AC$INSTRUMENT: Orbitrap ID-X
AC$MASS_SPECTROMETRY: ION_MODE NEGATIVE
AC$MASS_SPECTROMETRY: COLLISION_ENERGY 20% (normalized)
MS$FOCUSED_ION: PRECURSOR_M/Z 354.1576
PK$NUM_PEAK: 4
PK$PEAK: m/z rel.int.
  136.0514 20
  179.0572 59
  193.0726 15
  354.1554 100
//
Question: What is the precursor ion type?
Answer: [M-H]-
Question: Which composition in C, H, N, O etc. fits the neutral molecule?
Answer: C18H21N5O3
Question: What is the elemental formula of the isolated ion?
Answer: C18H20N5O3-
Question: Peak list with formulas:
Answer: 193.0726 C8H9N4O2-, 179.0572 C7H7N4O2-
Question: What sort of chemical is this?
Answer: Imidazopyrimidines / Purines and purine derivatives
Question: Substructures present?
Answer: amide; benzene ring; imidazole; pyrimidine
Question: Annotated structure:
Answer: CC(C)c1ccc(NC(=O)Cn2cnc3c2c(=O)n(C)c(=O)n3C)cc1
